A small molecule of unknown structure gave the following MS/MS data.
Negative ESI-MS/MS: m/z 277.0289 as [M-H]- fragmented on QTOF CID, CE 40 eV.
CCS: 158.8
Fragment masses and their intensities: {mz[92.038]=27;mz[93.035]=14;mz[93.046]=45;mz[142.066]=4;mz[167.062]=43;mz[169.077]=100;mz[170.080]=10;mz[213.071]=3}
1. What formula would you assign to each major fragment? 93.046 C5H5N2-; 93.035 C6H5O-; 92.038 C5H4N2-
2. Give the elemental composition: C12H10N2O4S
3. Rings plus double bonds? 9
4. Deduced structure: c1cc(S(=O)(=O)Nc2ccncc2)ccc1C(=O)O
